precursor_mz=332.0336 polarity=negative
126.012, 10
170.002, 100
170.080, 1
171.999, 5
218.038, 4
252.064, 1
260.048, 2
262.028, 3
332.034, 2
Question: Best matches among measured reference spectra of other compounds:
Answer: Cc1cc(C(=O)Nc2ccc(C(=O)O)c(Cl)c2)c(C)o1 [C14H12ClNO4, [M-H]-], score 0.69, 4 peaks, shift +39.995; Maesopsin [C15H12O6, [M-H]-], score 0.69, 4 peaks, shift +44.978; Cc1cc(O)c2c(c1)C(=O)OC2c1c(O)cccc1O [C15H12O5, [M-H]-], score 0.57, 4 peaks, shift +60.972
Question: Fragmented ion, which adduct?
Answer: [M-H]-
Question: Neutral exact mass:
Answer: 333.0404
Question: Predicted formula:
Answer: C16H12ClNO5
Question: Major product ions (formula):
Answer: 170.002 C7H5ClNO2-; 126.012 C6H5ClN-
Question: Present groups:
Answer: carboxylic acid, amide, benzene ring, aryl chloride
Question: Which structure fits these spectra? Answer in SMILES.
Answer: OC(=O)c1cc(Cl)cc(NC(=O)C2COc3ccccc3O2)c1
Question: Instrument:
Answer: Bruker timsTOF Pro 2
Question: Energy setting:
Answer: 20 eV
Question: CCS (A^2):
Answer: 172.4
